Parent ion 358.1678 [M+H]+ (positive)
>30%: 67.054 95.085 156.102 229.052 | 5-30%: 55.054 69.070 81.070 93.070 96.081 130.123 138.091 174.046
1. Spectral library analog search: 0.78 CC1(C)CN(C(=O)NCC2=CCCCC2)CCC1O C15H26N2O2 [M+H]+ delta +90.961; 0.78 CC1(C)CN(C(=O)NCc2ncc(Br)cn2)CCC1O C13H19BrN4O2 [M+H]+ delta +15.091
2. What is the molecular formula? C18H20FN5O2
3. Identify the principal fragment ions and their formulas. 229.052 C11H6FN4O+; 156.102 C8H14NO2+; 138.091 C8H12NO+; 130.123 C7H16NO+; 96.081 C6H10N+; 95.085 C7H11+; 67.054 C5H7+; 55.054 C4H7+
4. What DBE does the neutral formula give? 11
5. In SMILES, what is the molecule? N#Cc1c(F)cccc1-n1ccc(NC(=O)N2CCC(CCO)CC2)n1
6. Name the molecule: N-[1-(2-cyano-3-fluorophenyl)-1H-pyrazol-3-yl]-4-(2-hydroxyethyl)piperidine-1-carboxamide
7. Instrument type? Orbitrap ID-X, MSn scans merged into one pseudo-MS2
8. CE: NCE 20/30/40/60 merged
